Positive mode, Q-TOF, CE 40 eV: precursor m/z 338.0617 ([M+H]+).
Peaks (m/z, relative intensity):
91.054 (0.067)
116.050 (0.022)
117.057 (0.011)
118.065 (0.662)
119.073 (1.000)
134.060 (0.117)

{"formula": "C16H16ClNO3S", "smiles": "COc1cc(C)c(Cl)cc1S(=O)(=O)N1CCc2ccccc21"}
